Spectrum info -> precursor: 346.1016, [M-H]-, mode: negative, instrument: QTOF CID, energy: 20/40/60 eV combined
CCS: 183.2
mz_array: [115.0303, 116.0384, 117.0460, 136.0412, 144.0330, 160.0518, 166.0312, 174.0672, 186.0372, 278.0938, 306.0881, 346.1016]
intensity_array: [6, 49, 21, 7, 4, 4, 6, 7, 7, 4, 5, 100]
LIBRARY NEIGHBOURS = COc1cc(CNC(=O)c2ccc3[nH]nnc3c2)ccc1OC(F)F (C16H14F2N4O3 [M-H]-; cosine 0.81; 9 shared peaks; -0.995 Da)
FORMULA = C17H15F2N3O3
FRAGMENTS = 186.0372 C8H6F2NO2-; 174.0672 C9H8N3O-; 117.0460 C7H5N2-; 116.0384 C7H4N2-; 115.0303 C7H3N2-
SMILES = COc1cc(CNC(=O)c2ccc3[nH]cnc3c2)ccc1OC(F)F
